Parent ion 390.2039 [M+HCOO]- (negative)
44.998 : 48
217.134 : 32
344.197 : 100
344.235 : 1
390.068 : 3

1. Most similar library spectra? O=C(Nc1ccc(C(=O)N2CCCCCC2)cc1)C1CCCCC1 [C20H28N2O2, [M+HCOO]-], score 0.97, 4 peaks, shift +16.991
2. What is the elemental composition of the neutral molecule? C19H27N3O3
3. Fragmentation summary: 344.197 C19H26N3O3-; 217.134 C13H17N2O-
4. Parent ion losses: CH2O2 (formic acid from the adduct) to 344.197
5. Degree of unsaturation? 8
6. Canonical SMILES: CC(C)C(=O)N1CCCc2ccc(NC(=O)NCC3CCCO3)cc21
7. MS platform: Orbitrap ID-X
8. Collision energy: 20% (normalized)
